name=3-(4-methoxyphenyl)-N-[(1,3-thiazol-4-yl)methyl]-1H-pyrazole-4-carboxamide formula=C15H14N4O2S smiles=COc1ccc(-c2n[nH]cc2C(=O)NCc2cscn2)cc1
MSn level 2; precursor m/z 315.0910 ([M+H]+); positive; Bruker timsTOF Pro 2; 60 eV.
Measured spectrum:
146.0608 100
158.0491 85
174.0560 54
186.0436 25
201.0669 25
130.0508 16
103.0422 15
77.0389 13
Ion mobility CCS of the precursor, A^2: 174.1
